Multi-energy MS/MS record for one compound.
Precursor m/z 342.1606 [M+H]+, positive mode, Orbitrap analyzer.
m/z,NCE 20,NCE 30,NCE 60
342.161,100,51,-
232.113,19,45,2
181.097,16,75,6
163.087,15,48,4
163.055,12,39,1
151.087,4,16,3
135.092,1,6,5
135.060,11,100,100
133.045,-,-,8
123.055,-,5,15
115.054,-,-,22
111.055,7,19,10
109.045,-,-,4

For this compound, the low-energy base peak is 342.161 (C19H21FN3O2+) and the high-energy base peak is 135.060 (C9H8F+).
From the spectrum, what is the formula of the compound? C19H20FN3O2
SMILES: Cc1ccc(=O)n(CC2CN(C(=O)C3(c4ccc(F)cc4)CC3)C2)n1
